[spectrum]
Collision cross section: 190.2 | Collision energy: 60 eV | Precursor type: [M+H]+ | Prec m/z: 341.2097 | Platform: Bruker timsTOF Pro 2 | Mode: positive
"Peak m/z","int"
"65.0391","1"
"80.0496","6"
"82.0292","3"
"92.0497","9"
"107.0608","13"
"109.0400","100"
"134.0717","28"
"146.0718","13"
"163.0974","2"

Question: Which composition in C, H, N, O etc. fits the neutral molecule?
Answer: C18H24N6O
Question: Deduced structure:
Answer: O=C(NCc1nnc2ccc(C)cn12)c1cnn(C(CC)CC)c1C
